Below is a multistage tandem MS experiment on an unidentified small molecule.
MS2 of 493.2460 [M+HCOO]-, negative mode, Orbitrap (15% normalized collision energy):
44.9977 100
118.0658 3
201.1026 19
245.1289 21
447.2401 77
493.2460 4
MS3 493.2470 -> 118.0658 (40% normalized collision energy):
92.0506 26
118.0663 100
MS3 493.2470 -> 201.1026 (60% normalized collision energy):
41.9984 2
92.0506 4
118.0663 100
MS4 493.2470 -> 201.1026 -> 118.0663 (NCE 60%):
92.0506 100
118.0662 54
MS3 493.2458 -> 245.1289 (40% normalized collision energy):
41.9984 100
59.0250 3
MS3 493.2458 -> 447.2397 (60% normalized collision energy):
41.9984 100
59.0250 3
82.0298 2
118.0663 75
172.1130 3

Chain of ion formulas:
C27H33N4O5- -(C19H25N3O5)-> C8H8N-
C27H33N4O5- -(C15H20N2O4)-> C12H13N2O- -(C4H5NO)-> C8H8N-
C27H33N4O5- -(C13H16N2O3)-> C14H17N2O2-
C27H33N4O5- -(CH2O2)-> C26H31N4O3-
1. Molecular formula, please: C26H32N4O3
2. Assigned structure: CC(NC(=O)N1CC(c2ccccc2)C2COCCC21)c1ccc(NC(=O)NC2CC2)cc1
